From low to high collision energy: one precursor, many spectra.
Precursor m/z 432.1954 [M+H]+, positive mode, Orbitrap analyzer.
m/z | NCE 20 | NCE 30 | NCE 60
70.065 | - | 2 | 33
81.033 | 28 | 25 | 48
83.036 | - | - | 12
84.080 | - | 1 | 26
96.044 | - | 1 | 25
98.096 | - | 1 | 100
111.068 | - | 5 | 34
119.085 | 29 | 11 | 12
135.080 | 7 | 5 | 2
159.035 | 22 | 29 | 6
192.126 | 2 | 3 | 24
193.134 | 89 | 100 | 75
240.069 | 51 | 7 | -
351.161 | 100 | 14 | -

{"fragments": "240.069 C11H14NO3S+; 193.134 C11H17N2O+; 192.126 C11H16N2O+; 159.035 C6H9NO2S+; 111.068 C6H9NO+; 98.096 C6H12N+; 96.044 C5H6NO+; 84.080 C5H10N+", "formula": "C22H29N3O4S", "smiles": "O=C(C[S+]([O-])Cc1ccco1)NCC=CCOc1cc(CN2CCCCC2)ccn1", "name": "lafutidine"}
